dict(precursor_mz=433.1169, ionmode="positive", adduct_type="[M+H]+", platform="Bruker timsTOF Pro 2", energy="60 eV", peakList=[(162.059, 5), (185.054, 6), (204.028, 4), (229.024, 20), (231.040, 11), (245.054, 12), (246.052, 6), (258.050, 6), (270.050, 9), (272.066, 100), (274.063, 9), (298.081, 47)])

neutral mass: 432.1090
formula: C20H21FN4O2S2
fragments: 298.081 C16H13FN3S+; 272.066 C14H11FN3S+; 270.050 C14H9FN3S+; 258.050 C13H9FN3S+; 231.040 C12H8FN2S+; 229.024 C12H6FN2S+; 162.059 C6H12NO2S+
groups: sulfone, tertiary amine, benzene ring, piperazine, thiophene, pyrimidine, aryl fluoride
smiles: O=S1(=O)CCC(N2CCN(c3ncnc4scc(-c5ccc(F)cc5)c34)CC2)C1
